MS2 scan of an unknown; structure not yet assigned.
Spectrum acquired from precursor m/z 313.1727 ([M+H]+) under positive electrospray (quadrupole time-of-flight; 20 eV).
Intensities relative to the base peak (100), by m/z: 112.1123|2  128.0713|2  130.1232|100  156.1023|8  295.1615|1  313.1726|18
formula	C16H22F2N2O2
smiles	O=C(NCCc1ccc(F)cc1F)N1CCCCC1CCO
name	N-[2-(2,4-difluorophenyl)ethyl]-2-(2-hydroxyethyl)piperidine-1-carboxamide
